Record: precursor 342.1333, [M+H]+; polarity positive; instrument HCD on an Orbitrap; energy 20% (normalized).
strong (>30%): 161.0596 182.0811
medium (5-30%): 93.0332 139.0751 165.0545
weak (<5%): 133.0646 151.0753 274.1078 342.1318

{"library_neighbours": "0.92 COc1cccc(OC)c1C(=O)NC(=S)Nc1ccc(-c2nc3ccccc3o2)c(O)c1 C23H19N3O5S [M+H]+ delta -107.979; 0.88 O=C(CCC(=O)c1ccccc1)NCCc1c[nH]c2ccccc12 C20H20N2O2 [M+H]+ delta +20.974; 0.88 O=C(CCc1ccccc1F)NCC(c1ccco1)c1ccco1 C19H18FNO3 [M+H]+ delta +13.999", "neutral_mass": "341.1263", "formula": "C19H19NO5", "precursor_ion": "C19H20NO5+", "smiles": "COc1cc(OC)cc(C(=O)NCC(c2ccco2)c2ccco2)c1"}
